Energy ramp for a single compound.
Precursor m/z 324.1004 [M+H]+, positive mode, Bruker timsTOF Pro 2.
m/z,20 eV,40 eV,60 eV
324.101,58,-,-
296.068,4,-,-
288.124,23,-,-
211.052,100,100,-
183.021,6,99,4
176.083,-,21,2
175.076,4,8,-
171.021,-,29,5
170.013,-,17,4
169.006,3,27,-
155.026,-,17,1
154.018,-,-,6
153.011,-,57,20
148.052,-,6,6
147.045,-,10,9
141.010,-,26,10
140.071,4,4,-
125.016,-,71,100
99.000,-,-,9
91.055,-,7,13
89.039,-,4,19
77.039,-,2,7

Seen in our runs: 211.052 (C11H12ClO2+) tops the low-energy scan, 125.016 (C7H6Cl+) tops the high-energy scan.
- Molecular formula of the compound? C16H18ClNO4
- Compound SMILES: CC1CC(=O)N(CCc2cc(Cl)c3c(c2)OCCCO3)C1=O
